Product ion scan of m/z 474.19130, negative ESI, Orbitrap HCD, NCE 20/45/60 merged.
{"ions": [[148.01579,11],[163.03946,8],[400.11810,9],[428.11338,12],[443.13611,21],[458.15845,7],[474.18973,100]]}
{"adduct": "[M-H]-", "neutral_mass": "475.1995", "formula": "C28H29NO6", "fragments": "458.15845 C27H24NO6-; 443.13611 C26H21NO6-", "groups": "amide; methoxy; benzene ring", "smiles": "COc1cc(C=Cc2ccc(NC(=O)C=Cc3cc(OC)c(OC)c(OC)c3)cc2)cc(OC)c1", "name": "STAT3-IN-1"}
